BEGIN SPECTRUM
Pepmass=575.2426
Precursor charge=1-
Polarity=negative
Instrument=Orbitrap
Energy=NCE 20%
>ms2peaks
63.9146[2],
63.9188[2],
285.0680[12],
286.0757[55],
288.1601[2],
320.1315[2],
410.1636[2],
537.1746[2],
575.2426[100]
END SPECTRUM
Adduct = [M-H]-
Formula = C30H36N6O4S
Fragments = 286.0757 C13H12N5OS-
Groups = ester, amide, thioether, benzene ring, long alkyl chain
Name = IL-15-IN-1
Smiles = CCOC(=O)c1cccc(NC(=O)CCCCCCCSc2nnc(Cc3nn(C)c(=O)c4ccccc34)n2C)c1
